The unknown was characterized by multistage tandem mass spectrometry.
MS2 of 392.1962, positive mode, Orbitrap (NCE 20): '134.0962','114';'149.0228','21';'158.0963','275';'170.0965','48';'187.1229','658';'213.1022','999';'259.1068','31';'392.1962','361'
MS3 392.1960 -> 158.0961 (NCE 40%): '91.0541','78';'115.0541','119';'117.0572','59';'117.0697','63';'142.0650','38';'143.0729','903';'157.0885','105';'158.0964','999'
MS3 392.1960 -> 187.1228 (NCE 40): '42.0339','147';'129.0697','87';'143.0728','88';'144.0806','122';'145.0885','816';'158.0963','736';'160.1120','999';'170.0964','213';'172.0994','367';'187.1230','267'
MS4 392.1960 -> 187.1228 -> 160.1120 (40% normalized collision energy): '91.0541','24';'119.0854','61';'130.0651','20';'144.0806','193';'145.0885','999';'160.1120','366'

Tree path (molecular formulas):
C23H26N3O3+ -(C12H14N2O3)-> C11H12N+
C23H26N3O3+ -(C11H11NO3)-> C12H15N2+ -(CHN)-> C11H14N+
Adduct	[M+H]+
Formula	C23H25N3O3
Name	ETHYL 2-(4-{[(1-METHYL-1,3,4,6-TETRAHYDRO-5H-AZEPINO[5,4,3-CD]INDOL-5-YL)CARBONYL]AMINO}PHENYL)ACETATE
Smiles	CCOC(=O)Cc1ccc(NC(=O)N2CCc3cn(C)c4cccc(c34)C2)cc1
